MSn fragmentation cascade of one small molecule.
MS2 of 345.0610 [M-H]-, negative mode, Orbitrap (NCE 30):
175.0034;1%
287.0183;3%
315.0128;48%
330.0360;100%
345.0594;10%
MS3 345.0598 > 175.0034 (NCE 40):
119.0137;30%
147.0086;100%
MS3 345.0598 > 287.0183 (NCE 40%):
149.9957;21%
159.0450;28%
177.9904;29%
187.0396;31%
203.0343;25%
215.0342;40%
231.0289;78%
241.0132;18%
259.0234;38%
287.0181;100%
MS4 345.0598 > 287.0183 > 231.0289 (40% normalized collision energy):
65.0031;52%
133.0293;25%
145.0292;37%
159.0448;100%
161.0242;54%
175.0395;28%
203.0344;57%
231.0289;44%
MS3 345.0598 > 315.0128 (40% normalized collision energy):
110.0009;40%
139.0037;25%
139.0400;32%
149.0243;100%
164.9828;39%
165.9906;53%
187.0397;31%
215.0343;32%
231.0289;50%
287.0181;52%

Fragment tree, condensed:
C17H13O8- -(C8H10O4)-> C9H3O4-
C17H13O8- -(C3H6O)-> C14H7O7- -(C2O2)-> C12H7O5-
C17H13O8- -(C2H6)-> C15H7O8-
{"formula": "C17H14O8", "smiles": "COc1c(O)cc2oc(-c3ccc(O)c(O)c3)c(OC)c(=O)c2c1O", "name": "Axillarin"}
